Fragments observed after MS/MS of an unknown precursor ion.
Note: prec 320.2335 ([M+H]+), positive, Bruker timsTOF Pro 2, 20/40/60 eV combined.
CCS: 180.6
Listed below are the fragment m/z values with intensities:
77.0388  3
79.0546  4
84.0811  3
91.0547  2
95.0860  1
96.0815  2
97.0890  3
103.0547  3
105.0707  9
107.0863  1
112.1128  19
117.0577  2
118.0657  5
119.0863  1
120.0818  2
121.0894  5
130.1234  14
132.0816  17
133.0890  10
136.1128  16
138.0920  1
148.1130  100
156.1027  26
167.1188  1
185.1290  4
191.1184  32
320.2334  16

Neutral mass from [M+H]+: 320.2335 - 1.0073 = 319.2262 Da.
Formula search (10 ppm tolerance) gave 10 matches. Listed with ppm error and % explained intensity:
C18H29N3O2 +0.8 ppm, 100%
C11H26FN9O +5.6 ppm, 30%
C14H25N9 +9.2 ppm, 84%
Only C18H29N3O2 explains m/z 156.1027, assigning it to C8H14NO2+; C14H25N9 does not.
The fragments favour C18H29N3O2 (+0.8 ppm; RDBE 6).
Fragment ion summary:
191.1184 C11H15N2O+, loss of C7H15NO
156.1027 C8H14NO2+, loss of C10H16N2
148.1130 C10H14N+, loss of C8H16N2O2
132.0816 C9H10N+, loss of C9H20N2O2
112.1128 C7H14N+, loss of C11H16N2O2
Putative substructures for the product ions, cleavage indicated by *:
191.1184 *C(=O)NCc1ccc(C)cc1N(C)C
156.1027 *C(=O)N1CCCC1C(C)(C)O
148.1130 *Cc1ccc(C)cc1N(C)C
132.0816 *c1ccc(C)cc1N(C)C
Assigned: N-{[2-(dimethylamino)-4-methylphenyl]methyl}-2-(2-hydroxypropan-2-yl)pyrrolidine-1-carboxamide / C18H29N3O2 / C(NC(=O)N1CCCC1C(C)(C)O)c1ccc(C)cc1N(C)C
